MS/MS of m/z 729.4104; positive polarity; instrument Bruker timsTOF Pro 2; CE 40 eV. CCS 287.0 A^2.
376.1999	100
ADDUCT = [2M+Na]+
FORMULA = C21H27N3O2
